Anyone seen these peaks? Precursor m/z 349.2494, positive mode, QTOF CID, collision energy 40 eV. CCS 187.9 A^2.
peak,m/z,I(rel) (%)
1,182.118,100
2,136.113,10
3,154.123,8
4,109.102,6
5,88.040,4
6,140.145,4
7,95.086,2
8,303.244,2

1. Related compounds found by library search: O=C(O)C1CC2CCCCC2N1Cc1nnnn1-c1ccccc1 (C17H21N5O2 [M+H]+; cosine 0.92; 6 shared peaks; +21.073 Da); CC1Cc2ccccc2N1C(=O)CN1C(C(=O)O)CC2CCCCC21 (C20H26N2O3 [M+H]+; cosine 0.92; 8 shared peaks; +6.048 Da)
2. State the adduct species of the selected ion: [M+H]+
3. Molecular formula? C20H32N2O3
4. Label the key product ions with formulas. 182.118 C10H16NO2+, 154.123 C9H16NO+, 140.145 C9H18N+, 136.113 C9H14N+, 109.102 C8H13+, 88.040 C3H6NO2+
5. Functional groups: carboxylic acid, amide, tertiary amine, piperidine, pyrrolidine
6. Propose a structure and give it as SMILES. O=C(O)C1CC2CCCCC2N1CC(=O)N1CCCC2CCCCC21
7. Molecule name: 1-[2-(decahydroquinolin-1-yl)-2-oxoethyl]-octahydro-1H-indole-2-carboxylic acid
